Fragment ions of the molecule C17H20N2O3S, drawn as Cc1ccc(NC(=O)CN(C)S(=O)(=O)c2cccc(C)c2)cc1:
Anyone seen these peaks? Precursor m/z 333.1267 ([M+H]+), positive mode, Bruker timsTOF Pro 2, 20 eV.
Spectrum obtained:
strong (>30%): 198.059 [C9H12NO2S+]
medium (5-30%): 155.017 [C7H7O2S+] 200.055
weak (<5%): 91.055 [C7H7+] 333.127 [C17H21N2O3S+] 99.081
CCS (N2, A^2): 181.4
